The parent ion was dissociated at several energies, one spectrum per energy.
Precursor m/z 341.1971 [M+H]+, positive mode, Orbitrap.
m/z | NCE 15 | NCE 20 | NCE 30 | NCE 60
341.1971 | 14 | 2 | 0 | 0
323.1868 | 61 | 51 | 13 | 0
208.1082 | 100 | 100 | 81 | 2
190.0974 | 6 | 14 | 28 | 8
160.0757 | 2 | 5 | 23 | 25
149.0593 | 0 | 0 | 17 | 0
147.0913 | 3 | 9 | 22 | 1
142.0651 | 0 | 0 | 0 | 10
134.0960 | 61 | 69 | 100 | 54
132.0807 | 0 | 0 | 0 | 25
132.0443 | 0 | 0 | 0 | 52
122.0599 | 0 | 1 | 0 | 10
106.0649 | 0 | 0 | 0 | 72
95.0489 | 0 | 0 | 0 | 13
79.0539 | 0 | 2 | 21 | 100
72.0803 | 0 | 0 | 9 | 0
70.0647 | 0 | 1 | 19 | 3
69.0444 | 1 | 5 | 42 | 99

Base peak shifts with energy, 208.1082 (C10H14N3O2+) first, then 79.0539 (C6H7+) at the top of the ramp.
Product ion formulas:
323.1868 C19H23N4O+, 208.1082 C10H14N3O2+, 190.0974 C10H12N3O+, 160.0757 C10H10NO+, 147.0913 C9H11N2+, 142.0651 C10H8N+, 134.0960 C9H12N+, 132.0807 C9H10N+
Elemental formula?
C19H24N4O2
Structure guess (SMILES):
O=C(NC1CC(Cn2cccn2)CC1O)N1CCCc2ccccc21
